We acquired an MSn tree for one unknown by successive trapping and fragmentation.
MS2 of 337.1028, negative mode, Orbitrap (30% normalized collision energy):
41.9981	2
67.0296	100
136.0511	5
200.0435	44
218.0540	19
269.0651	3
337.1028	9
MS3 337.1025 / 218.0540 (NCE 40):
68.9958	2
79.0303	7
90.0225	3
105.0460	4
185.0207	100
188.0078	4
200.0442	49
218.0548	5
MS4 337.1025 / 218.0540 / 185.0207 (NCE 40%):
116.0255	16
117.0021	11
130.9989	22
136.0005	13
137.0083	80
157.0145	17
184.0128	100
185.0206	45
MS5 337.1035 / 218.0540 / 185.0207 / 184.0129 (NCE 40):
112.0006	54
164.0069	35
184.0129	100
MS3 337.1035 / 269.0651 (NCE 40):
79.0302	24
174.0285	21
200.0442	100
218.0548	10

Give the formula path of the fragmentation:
C14H12F3N6O-, minus C3H4N2 gives C11H8F3N4O-
{"adduct": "[M-H]-", "formula": "C14H13F3N6O", "smiles": "Cn1nc(C(F)(F)F)c2cc(C(=O)NCCn3cccn3)cnc21"}
